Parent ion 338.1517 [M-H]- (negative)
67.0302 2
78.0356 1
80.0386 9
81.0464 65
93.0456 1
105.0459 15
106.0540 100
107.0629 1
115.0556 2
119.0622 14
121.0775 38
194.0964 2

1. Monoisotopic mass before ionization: 339.1583
2. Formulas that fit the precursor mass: C19H21N3O3 (+2.0 ppm), C14H27FNO5P (-6.2 ppm), C15H27ClFNO4 (-6.7 ppm), C17H20F3N3O (+9.2 ppm); 45 CHNOPSFCl formulas within 10 ppm
3. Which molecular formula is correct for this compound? C19H21N3O3
4. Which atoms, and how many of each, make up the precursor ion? C19H20N3O3-
5. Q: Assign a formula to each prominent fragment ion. 121.0775 C7H9N2-; 106.0540 C6H6N2-; 81.0464 C4H5N2-
6. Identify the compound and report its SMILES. Cn1cncc1C1CN(C(=O)C2CCc3ccccc32)CC1C(=O)O
7. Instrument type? Bruker timsTOF Pro 2
8. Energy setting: 60 eV
9. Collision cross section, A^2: 187.0
